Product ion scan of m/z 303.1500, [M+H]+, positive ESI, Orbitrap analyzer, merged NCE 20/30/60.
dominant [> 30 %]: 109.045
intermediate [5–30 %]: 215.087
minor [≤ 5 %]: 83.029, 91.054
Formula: C17H19FN2O2
Fragments: 215.087 C14H12FO+; 109.045 C7H6F+
Diagnostic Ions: 109.045 = fluorobenzyl
Class: Carboxylic acids and derivatives / Amino acids, peptides, and analogues
Smiles: CC(NCc1ccc(OCc2cccc(F)c2)cc1)C(N)=O
Name: Safinamide
